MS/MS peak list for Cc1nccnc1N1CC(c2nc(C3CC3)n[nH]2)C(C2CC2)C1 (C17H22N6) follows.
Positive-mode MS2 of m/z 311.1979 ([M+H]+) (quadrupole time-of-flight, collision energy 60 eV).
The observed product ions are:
[82.053, 23%]; [93.045, 100%] C5H5N2+; [95.061, 66%] C5H7N2+; [106.065, 21%] C7H8N+; [119.061, 28%] C7H7N2+; [122.072, 50%] C6H8N3+; [134.071, 32%] C7H8N3+; [136.089, 27%] C7H10N3+; [148.087, 28%] C8H10N3+; [160.088, 86%] C9H10N3+; [172.087, 34%] C10H10N3+; [174.104, 55%] C10H12N3+
CCS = 178.8
